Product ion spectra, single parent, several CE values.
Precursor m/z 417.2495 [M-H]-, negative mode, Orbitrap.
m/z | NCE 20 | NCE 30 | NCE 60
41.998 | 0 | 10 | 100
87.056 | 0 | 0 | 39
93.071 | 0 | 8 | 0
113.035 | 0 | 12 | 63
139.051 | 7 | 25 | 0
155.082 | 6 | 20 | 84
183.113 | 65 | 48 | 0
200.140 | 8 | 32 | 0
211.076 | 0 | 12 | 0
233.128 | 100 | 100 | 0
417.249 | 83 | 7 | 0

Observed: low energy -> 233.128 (C13H17N2O2-) base peak; high energy -> 41.998 (CNO-) base peak.
Propose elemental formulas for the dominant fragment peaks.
233.128 C13H17N2O2-; 200.140 C9H18N3O2-; 183.113 C9H15N2O2-; 155.082 C7H11N2O2-; 139.051 C6H7N2O2-; 113.035 C4H5N2O2-; 87.056 C3H7N2O-; 41.998 CNO-
Give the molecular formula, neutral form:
C22H34N4O4
Assigned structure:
C(C=CC)=CC=CC(=O)N(C)C(C(=O)NC(C)C(=O)N1CCCC1C(N)=O)C(C)C
